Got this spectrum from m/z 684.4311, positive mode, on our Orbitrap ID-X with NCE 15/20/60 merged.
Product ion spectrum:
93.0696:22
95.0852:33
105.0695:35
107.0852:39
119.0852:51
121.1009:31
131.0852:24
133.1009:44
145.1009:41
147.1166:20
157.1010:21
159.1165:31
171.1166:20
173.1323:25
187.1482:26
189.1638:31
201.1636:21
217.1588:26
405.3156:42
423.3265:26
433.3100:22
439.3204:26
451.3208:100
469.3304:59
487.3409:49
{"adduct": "[M+NH4]+", "formula": "C36H58O11", "smiles": "CC1(C)CCC2(C(=O)OC3OC(CO)C(O)C(O)C3O)CCC3(C)C(=CCC4C5(C)CC(O)C(O)C(C)(CO)C5C(O)CC43C)C2C1", "name": "chebuloside II", "main_family": "Combretaceae"}
